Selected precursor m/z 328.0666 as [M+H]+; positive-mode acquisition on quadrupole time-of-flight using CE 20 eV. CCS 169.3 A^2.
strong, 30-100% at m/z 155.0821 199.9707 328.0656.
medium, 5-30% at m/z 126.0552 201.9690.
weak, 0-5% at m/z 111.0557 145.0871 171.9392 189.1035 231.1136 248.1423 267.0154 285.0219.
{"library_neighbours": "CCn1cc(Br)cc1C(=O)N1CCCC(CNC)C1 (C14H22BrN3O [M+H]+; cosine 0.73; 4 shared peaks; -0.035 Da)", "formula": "C13H18BrN3O2", "fragments": "199.9707 C7H7BrNO+; 155.0821 C7H11N2O2+; 126.0552 C6H8NO2+", "smiles": "CCn1cc(Br)cc1C(=O)N1CCOC2CNCC21"}
